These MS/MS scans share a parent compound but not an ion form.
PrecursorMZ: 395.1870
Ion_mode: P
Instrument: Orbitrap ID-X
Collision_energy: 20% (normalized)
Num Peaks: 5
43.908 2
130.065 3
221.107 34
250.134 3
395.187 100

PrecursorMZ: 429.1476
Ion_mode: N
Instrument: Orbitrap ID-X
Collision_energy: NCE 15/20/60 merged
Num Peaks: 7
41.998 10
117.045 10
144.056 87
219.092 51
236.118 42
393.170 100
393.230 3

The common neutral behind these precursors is 394.1797 from 395.1870 as [M+H]+; 394.1782 from 429.1476 as [M+Cl]-.
1. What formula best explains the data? C25H22N4O
2. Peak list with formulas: from the [M+H]+ precursor, 221.107 C15H13N2+, 130.065 C9H8N+
3. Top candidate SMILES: O=C(Cn1ccc2ccccc21)NC(Cc1ccccc1)c1nc2ccccc2[nH]1
